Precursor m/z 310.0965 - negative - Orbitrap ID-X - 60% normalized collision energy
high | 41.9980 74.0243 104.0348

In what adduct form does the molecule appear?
[M-H]-
Enter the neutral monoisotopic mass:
311.1037
Formulas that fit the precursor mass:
C14H18ClN3O3 (+0.3 ppm), C12H14FN5O4 (+2.6 ppm), C12H17N5O3S (-4.6 ppm); 19 CHNOPSFCl formulas within 5 ppm
Best-fit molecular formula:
C14H18ClN3O3
Major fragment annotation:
41.9980 CNO-
Putative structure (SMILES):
CC(C)c1ncc(Cl)c(C(=O)N2CCC(C)(C(=O)O)C2)n1
Annotated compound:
1-[5-chloro-2-(propan-2-yl)pyrimidine-4-carbonyl]-3-methylpyrrolidine-3-carboxylic acid
